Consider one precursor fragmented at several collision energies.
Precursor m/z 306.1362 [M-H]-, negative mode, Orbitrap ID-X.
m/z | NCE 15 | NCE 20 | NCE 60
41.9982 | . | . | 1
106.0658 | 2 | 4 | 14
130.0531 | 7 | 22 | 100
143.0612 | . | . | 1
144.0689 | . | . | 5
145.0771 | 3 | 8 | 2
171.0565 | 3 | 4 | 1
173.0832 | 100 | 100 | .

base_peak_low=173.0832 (C9H9N4-); base_peak_high=130.0531 (C8H6N2-)
Fragments: 173.0832 C9H9N4-; 130.0531 C8H6N2-; 106.0658 C7H8N-
Formula: C17H17N5O
Smiles: Cc1cn(-c2ccc(NC(=O)Nc3ccccc3C)cc2)nn1
Name: DDX3-IN-1
